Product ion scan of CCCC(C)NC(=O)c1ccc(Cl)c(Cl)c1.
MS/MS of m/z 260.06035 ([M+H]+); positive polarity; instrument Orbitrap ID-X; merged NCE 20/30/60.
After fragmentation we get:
41.03850; 4 = C3H5+ | 43.05411; 6 = C3H7+ | 44.01295; 28 = CH2NO+ | 146.97619; 5 = C6H5Cl2+ | 162.97020; 4 | 172.95534; 34 = C7H3Cl2O+ | 189.98247; 100 = C7H6Cl2NO+ | 260.06081; 30 = C12H16Cl2NO+
